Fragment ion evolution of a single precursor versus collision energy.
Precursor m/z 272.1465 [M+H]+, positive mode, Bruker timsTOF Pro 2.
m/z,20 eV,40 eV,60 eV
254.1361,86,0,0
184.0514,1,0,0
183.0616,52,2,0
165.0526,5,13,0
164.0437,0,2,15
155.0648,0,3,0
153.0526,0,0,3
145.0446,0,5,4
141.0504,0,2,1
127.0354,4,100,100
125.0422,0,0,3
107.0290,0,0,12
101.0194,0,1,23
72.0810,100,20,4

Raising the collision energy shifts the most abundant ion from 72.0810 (C4H10N+) to 127.0354 (C7H5F2+).
Deduce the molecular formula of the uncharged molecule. C14H19F2NO2. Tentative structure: c1(F)ccc(CCCC(=O)NCC(C)(C)O)cc1F.
